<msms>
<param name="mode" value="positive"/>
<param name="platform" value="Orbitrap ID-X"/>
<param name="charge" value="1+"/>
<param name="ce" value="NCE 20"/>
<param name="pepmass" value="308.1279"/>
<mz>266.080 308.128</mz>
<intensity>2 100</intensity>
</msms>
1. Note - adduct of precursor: [M+H]+
2. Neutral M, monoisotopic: 307.1208
3. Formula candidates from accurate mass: C17H19F2NS (0.0 ppm), C19H17NO3 (-0.7 ppm), C11H21N3O5S (+1.4 ppm); 21 CHNOPSFCl formulas within 5 ppm
4. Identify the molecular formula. C19H17NO3
5. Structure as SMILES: CCc1ccc(-n2cc(C(=O)OC)c3ccccc3c2=O)cc1
